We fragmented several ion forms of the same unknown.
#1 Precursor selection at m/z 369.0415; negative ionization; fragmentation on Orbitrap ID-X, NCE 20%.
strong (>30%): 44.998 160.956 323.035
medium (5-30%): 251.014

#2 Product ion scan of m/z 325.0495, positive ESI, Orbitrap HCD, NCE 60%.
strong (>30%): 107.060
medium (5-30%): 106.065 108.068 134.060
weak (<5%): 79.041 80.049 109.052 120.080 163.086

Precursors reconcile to 324.0433 from 369.0415 as [M+HCOO]-; 324.0422 from 325.0495 as [M+H]+.
1. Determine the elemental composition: C15H14Cl2N2O2
2. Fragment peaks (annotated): from the [M+H]+ precursor, 134.060 C8H8NO+, 108.068 C6H8N2+, 107.060 C6H7N2+, 80.049 C5H6N+
3. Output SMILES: CC(Oc1ccc(Cl)cc1Cl)C(=O)NCc1ccncc1
4. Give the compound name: 2-(2,4-dichlorophenoxy)-N-(pyridin-4-ylmethyl)propanamide
